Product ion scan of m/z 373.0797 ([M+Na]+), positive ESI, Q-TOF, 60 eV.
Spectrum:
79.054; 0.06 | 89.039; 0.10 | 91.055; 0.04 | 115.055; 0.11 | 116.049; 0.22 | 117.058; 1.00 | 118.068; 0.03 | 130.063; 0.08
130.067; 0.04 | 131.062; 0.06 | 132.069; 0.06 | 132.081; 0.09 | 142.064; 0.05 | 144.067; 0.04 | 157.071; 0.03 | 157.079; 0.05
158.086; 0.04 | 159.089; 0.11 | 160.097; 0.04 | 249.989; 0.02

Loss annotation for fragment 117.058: C9H9F2NNaO2S
Which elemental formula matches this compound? C17H16F2N2O2S
How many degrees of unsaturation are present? 10
Which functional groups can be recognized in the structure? aniline nitrogen; sulfonamide; benzene ring; indole; aryl fluoride
Translate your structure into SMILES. CCN(c1ccc2[nH]ccc2c1)S(=O)(=O)Cc1c(F)cccc1F
